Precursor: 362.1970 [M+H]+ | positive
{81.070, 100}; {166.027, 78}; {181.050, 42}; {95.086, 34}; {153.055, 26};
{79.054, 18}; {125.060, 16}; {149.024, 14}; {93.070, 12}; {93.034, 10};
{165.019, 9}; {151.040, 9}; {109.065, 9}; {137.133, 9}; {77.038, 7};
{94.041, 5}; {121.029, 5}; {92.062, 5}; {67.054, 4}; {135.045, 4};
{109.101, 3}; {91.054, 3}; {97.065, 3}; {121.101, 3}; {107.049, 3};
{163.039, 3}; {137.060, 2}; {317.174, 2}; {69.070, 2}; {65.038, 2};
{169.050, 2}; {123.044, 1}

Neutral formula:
C20H27NO5
Annotate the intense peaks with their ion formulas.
181.050 C9H9O4+, 153.055 C8H9O3+, 149.024 C8H5O3+, 125.060 C7H9O2+, 95.086 C7H11+, 93.070 C7H9+, 81.070 C6H9+, 79.054 C6H7+
Proposed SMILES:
COc1cc(C(=O)OC2CC3CC(C2C)C3(C)C)ccc1OCC(N)=O
Instrument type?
Bruker timsTOF Pro 2
Which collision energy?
40 eV
Collision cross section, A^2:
202.5
